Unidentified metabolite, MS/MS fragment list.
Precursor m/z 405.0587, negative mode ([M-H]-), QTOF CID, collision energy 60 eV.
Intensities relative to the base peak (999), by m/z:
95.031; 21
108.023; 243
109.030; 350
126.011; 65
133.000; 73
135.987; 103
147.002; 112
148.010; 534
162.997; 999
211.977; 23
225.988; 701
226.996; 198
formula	C18H18N2O5S2
groups	amide, sulfone, benzene ring, thiazole
name	2-(2-ethoxyphenoxy)-N-(6-methanesulfonyl-1,3-benzothiazol-2-yl)acetamide
smiles	c1ccc(OCC)c(OCC(=O)Nc2nc3ccc(S(C)(=O)=O)cc3s2)c1
